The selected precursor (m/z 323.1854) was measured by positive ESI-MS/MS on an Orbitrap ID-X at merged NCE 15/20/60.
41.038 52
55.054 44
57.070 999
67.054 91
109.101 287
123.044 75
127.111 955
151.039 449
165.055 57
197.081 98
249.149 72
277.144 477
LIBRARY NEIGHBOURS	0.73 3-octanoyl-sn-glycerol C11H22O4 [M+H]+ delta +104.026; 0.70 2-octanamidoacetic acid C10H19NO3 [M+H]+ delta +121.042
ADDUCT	[M+H]+
NEUTRAL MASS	322.1780
FORMULA	C18H26O5
FRAGMENTS	277.144 C16H21O4+; 127.111 C8H15O+; 57.070 C4H9+
NEUTRAL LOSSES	C2H6O (ethanol) to 277.144
NAME	Cytosporone b
SMILES	CCCCCCCC(=O)c1c(O)cc(O)cc1CC(=O)OCC
MAIN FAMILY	Diaporthaceae
